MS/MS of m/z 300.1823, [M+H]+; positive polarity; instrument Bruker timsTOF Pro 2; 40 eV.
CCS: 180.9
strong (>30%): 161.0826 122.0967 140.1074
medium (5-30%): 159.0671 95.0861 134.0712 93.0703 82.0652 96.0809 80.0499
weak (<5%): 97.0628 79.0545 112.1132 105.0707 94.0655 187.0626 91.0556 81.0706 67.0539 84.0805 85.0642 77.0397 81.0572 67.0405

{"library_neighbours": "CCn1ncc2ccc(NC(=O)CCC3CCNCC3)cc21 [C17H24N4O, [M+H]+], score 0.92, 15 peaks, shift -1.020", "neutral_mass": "299.1746", "candidate_formulas": "C8H23ClFN9 (+0.4 ppm), C16H21N5O (+1.4 ppm), C12H26FNO6 (+2.0 ppm), C14H26N3O2P (-4.1 ppm), C13H25N5OS (-9.9 ppm); 17 CHNOPSFCl formulas within 10 ppm", "formula": "C16H21N5O", "fragments": "161.0826 C8H9N4+, 159.0671 C8H7N4+, 140.1074 C8H14NO+, 122.0967 C8H12N+, 96.0809 C6H10N+, 95.0861 C7H11+, 93.0703 C7H9+, 82.0652 C5H8N+", "smiles": "O=C(CCC1CCNCC1)Nc1ccc(-c2ncn[nH]2)cc1"}
